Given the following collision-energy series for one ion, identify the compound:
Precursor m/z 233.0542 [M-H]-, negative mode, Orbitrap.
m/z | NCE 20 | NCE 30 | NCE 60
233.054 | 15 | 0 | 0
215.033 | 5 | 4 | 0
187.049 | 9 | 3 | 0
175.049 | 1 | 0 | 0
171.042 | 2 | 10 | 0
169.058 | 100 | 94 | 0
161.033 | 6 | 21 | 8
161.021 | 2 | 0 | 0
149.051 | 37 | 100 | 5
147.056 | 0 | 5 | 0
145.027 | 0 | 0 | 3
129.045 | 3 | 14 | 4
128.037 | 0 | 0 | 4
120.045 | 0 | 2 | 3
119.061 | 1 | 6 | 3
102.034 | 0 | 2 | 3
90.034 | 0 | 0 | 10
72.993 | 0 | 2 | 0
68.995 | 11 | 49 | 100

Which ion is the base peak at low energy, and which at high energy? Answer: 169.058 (C8H7F2N2-) and 68.995 (CF3-), respectively.
{"fragments": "169.058 C8H7F2N2-, 161.033 C6H4F3N2-, 149.051 C8H6FN2-, 129.045 C8H5N2-, 68.995 CF3-", "formula": "C9H9F3N2O2", "smiles": "O=C(O)Cn1nc(C(F)(F)F)c2c1CCC2"}
